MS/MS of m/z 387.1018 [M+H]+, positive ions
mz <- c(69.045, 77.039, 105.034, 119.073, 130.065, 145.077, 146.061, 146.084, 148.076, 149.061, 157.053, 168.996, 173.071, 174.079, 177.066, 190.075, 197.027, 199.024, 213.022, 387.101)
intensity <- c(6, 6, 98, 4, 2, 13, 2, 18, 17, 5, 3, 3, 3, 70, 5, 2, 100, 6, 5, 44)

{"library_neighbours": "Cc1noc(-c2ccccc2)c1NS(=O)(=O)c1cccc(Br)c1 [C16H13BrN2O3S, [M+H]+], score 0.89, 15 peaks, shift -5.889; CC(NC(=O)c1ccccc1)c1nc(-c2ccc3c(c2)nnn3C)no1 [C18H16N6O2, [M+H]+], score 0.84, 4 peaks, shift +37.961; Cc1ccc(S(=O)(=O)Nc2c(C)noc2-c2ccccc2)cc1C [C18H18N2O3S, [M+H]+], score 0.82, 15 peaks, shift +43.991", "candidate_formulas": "C19H18N2O5S (+2.3 ppm), C18H23ClO5S (-2.5 ppm), C13H16F5N4O2P (+3.7 ppm), C23H10N6O (+7.5 ppm), C15H14N8O3S (+9.2 ppm); 176 CHNOPSFCl formulas within 10 ppm", "formula": "C19H18N2O5S", "fragments": "197.027 C9H9O3S+, 174.079 C10H10N2O+, 105.034 C7H5O+", "diagnostic_ions": "105.034 = benzoyl; 77.039 = phenyl", "smiles": "CCOC(=O)c1ccc(S(=O)(=O)Nc2c(C)noc2-c2ccccc2)cc1", "name": "ethyl 4-[(3-methyl-5-phenyl-1,2-oxazol-4-yl)sulfamoyl]benzoate", "instrument": "Bruker timsTOF Pro 2", "collision_energy": "20 eV", "ccs": "187.3"}
